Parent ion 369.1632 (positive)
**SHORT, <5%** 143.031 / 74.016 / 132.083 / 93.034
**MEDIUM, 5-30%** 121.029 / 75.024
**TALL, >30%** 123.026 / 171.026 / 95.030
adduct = [M+H]+
candidate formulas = C10H24ClF3N6O3 (+2.4 ppm), C18H22F2N2O4 (+3.2 ppm), C11H25N6O6P (-3.8 ppm), C13H22F6N2O3 (+6.7 ppm), C24H20N2O2 (+9.4 ppm); 81 CHNOPSFCl formulas within 10 ppm
formula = C18H22F2N2O4
fragments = 171.026 C8H5F2O2+, 143.031 C7H5F2O+
groups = amide, methoxy, benzene ring, pyrrolidine
name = 1-[2-(difluoromethoxy)benzoyl]-2-(3-methoxy-3-methylazetidine-1-carbonyl)pyrrolidine
smiles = COC1(C)CN(C(=O)C2CCCN2C(=O)c2ccccc2OC(F)F)C1
instrument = Bruker timsTOF Pro 2
collision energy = 60 eV
ccs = 182.3
